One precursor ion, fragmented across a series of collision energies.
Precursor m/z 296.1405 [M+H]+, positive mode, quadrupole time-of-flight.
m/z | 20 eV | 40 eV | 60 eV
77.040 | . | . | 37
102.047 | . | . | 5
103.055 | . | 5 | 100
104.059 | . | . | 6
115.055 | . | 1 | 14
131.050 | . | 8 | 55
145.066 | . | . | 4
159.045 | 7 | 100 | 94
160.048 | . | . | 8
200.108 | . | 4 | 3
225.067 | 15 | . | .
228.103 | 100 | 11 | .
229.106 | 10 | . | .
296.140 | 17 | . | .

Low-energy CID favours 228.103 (C14H14NO2+), whereas high-energy CID favours 103.055 (C8H7+).
1. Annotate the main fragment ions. 228.103 C14H14NO2+, 225.067 C13H9N2O2+, 159.045 C10H7O2+, 131.050 C9H7O+, 115.055 C9H7+, 103.055 C8H7+, 77.040 C6H5+
2. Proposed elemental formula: C17H17N3O2
3. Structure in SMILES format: O=C(c1oc2ccccc2c1Cn1cccn1)N1CCCC1
4. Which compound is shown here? 1-{[2-(pyrrolidine-1-carbonyl)-1-benzofuran-3-yl]methyl}-1H-pyrazole
